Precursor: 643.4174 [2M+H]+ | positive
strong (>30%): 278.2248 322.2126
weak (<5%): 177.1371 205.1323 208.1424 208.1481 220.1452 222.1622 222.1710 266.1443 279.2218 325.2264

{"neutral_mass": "321.2052", "formula": "C17H27N3O3", "precursor_ion": "C34H55N6O6+", "groups": "carboxylic acid; amide; pyrazole", "smiles": "CC(C)Cn1ncc(NC(=O)C2(C(=O)O)CCCC2)c1C(C)C", "instrument": "Bruker timsTOF Pro 2", "collision_energy": "stepped 20/40/60 eV", "ccs": "257.4"}
